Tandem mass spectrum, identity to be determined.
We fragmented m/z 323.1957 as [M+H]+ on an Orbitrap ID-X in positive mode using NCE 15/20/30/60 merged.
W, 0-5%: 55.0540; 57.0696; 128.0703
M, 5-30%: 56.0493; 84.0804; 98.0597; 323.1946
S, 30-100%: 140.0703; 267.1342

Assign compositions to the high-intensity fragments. 267.1342 C13H19N2O4+, 140.0703 C7H10NO2+, 98.0597 C5H8NO+, 84.0804 C5H10N+, 56.0493 C3H6N+
Identify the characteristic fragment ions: 84.0804 = tetrahydropyridinium (piperidine type); 57.0696 = butyl cation
Neutral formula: C17H26N2O4
Connectivity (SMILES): Cc1cc(OC2CCN(C(=O)OC(C)(C)C)CC2)cc(=O)n1C
Record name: tert-butyl 4-[(1,6-dimethyl-2-oxo-1,2-dihydropyridin-4-yl)oxy]piperidine-1-carboxylate
